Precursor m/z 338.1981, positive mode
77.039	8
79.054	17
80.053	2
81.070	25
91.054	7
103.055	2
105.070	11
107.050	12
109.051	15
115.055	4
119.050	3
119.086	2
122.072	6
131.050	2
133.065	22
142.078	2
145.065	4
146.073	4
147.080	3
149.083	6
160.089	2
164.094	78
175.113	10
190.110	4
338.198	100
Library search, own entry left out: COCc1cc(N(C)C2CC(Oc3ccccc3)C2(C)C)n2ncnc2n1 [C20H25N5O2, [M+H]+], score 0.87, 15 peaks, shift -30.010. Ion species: [M+H]+. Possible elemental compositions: C16H32FNOS2 (-0.3 ppm), C19H23N5O (+1.7 ppm), C17H28N3O2P (-3.2 ppm); 23 CHNOPSFCl formulas within 10 ppm. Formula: C19H23N5O. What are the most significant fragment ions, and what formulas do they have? 175.113 C12H15O+, 164.094 C7H10N5+, 133.065 C9H9O+, 107.050 C7H7O+, 105.070 C8H9+, 81.070 C6H9+, 79.054 C6H7+, 77.039 C6H5+. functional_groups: benzene ring; pyrimidine. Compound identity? N-(2,2-dimethyl-3-phenoxycyclobutyl)-N,5-dimethyl-[1,2,4]triazolo[1,5-a]pyrimidin-7-amine. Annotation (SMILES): Cc1cc(N(C)C2CC(Oc3ccccc3)C2(C)C)n2ncnc2n1. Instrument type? Bruker timsTOF Pro 2. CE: stepped 20/40/60 eV. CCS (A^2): 185.6.
